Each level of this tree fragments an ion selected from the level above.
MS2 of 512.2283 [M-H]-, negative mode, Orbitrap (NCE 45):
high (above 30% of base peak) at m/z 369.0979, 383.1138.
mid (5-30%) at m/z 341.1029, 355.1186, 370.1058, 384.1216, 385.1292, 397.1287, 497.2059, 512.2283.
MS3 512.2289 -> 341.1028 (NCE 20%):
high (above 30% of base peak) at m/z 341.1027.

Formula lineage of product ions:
C29H30N5O4- -(C9H17NO2)-> C20H13N4O2-
Formula: C29H31N5O4. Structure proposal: COc1cc2c(Nc3ccc(NC(=O)c4ccccc4)cc3)ncnc2cc1OCCCN1CCOCC1.
